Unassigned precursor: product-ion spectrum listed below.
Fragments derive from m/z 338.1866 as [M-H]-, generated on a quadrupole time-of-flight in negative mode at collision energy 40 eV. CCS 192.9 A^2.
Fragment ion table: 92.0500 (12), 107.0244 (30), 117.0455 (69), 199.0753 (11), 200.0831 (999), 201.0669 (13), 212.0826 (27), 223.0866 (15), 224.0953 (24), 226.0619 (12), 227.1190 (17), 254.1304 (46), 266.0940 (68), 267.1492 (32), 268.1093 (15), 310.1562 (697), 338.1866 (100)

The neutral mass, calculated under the [M-H]- assumption, is 338.1866 + 1.0073 = 339.1939 Da.
27 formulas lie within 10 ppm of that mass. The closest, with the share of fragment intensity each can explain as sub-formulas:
C15H26ClN7 +0.2 ppm, 94%
C10H23F2N9O2 -1.2 ppm, 94%
C20H25N3O2 -2.4 ppm, 100%
C13H25N9S -4.4 ppm, 95%
C17H26FN3O3 -5.7 ppm, 94%
Note: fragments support C20H25N3O2 best. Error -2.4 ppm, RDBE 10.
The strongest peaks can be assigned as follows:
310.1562 C18H20N3O2-, loss of ethylene (C2H4)
266.0940 C15H12N3O2-, loss of C5H12
254.1304 C15H16N3O-, loss of C5H8O
200.0831 C11H10N3O-, loss of C9H14O
107.0244 C5H3N2O-, loss of C15H21NO
Putative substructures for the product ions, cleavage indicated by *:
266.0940 *c1cc(=O)[nH]c(-c2ccc(NC(=O)C3(*)CCC3)cc2)n1
200.0831 *Nc1ccc(-c2nc(C)cc(=O)[nH]2)cc1
107.0244 *c1nc(C)cc(=O)[nH]1
Spectrum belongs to N-[4-(4-methyl-6-oxo-1,6-dihydropyrimidin-2-yl)phenyl]-1-(2-methylpropyl)cyclobutane-1-carboxamide (C20H25N3O2); structure given as Cc1cc(=O)[nH]c(-c2ccc(NC(=O)C3(CC(C)C)CCC3)cc2)n1.
